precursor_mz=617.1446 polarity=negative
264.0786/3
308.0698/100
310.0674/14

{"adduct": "[2M-H]-", "formula": "C15H16ClNO4", "precursor_ion": "C30H31Cl2N2O8-", "groups": "carboxylic acid; amide; benzene ring; aryl chloride", "smiles": "O=C(O)c1ccc(NC(=O)C23CCCC2OCC3)cc1Cl", "name": "rac-4-[(3aR,6aS)-hexahydro-2H-cyclopenta[b]furan-3a-amido]-2-chlorobenzoic acid", "instrument": "Bruker timsTOF Pro 2", "collision_energy": "20 eV", "ccs": "254.2"}
